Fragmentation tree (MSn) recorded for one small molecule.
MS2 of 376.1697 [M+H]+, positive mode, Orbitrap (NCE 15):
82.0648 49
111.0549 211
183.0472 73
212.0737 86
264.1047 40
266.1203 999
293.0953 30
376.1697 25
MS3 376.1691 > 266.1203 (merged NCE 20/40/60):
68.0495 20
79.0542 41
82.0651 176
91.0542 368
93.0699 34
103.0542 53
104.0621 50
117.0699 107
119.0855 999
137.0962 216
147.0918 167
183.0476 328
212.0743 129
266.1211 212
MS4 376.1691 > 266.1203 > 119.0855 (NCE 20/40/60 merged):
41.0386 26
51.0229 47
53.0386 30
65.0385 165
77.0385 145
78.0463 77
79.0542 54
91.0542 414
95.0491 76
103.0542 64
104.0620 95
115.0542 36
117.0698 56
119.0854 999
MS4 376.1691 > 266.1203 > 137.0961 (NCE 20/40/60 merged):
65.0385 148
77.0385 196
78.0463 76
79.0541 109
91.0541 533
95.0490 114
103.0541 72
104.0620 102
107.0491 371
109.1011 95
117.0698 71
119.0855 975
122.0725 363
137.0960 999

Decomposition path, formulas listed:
C19H26N3O3S+ -(C5H6N2O)-> C14H20NO2S+ -(C5H9NO2S)-> C9H11+
1. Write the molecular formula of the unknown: C19H25N3O3S
2. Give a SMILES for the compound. C1(Oc2ncc(C)cn2)CCN(S(=O)(=O)c2c(C)cc(C)cc2C)CC1
